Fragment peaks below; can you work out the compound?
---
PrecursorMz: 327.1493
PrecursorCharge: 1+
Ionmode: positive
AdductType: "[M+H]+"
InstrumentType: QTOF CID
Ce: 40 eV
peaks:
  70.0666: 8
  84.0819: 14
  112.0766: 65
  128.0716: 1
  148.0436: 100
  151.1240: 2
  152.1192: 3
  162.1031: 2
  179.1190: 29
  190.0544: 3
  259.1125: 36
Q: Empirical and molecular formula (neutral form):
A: C14H22N4O3S
Q: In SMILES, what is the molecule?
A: CS(=O)(=O)N1CCCC1C(=O)N1CCCC1Cn1cccn1
